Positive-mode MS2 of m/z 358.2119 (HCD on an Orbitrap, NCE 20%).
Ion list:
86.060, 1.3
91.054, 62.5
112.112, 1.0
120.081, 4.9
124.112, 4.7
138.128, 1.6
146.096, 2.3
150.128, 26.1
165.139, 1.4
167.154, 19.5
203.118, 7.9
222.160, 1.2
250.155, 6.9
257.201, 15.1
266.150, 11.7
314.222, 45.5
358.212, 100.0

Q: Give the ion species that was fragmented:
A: [M+H]+
Q: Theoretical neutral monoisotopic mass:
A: 357.2052
Q: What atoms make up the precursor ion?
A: C20H28N3O3+
Q: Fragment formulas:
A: 314.222 C19H28N3O+; 266.150 C13H20N3O3+; 167.154 C10H19N2+; 150.128 C10H16N+; 91.054 C7H7+
Q: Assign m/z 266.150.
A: C13H20N3O3+
Q: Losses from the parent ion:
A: CO2 (carbon dioxide) to 314.222; C7H8 (toluene) to 266.150
Q: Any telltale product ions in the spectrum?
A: 91.054 = benzyl/tropylium
Q: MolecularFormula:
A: C20H27N3O3
Q: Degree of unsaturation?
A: 9
Q: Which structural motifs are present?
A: amide; tertiary amine; carbamate; benzene ring; pyrrolidine
Q: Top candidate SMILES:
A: O=C(NCC(=O)N1CC(N2CC3CCCC3C2)C1)OCc1ccccc1
